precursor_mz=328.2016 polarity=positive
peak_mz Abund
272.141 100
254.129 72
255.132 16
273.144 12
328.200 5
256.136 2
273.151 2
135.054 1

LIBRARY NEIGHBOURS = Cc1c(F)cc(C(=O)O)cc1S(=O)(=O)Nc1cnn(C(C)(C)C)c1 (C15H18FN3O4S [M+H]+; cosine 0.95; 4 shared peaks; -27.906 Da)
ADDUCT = [M+H]+
NEUTRAL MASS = 327.1947
FORMULA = C19H25N3O2
FRAGMENTS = 272.141 C15H18N3O2+; 254.129 C15H16N3O+
SMILES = CC(C)(C)OCc1cccc(CNC(=O)NCc2ccncc2)c1
INSTRUMENT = Bruker timsTOF Pro 2
COLLISION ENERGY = 20 eV
CCS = 171.7
